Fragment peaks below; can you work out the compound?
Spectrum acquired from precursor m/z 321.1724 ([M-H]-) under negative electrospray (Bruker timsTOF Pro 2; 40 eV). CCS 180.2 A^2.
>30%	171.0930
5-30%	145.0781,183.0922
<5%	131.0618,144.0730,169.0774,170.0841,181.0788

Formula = C19H22N4O
Smiles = Cc1ccc2[nH]c(C3CCCN3C(=O)c3ccc(C)n3C)nc2c1
Name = 2-[1-(1,5-dimethyl-1H-pyrrole-2-carbonyl)pyrrolidin-2-yl]-5-methyl-1H-1,3-benzodiazole
